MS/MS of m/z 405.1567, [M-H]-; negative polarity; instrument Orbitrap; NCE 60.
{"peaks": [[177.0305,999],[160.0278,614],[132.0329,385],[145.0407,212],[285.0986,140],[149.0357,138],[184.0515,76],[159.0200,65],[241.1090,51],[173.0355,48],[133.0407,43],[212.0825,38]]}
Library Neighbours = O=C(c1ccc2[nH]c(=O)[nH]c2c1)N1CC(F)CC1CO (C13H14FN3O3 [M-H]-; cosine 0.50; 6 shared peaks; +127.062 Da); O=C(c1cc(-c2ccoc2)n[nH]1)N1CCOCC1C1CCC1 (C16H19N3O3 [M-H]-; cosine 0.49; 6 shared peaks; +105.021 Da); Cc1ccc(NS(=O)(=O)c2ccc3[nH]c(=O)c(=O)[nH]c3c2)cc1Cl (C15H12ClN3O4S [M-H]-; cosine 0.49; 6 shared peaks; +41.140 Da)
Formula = C22H22N4O4
Fragments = 285.0986 C14H13N4O3-; 184.0515 C10H6N3O-; 160.0278 C8H4N2O2-; 145.0407 C8H5N2O-; 132.0329 C7H4N2O-
Rdbe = 14
Groups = amide; ketone; methoxy; benzene ring; pyridine; piperazine
Smiles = C(=O)(C(=O)c1c[nH]c2nccc(OC)c12)N1CCN(C(=O)c2ccccc2)CC1C
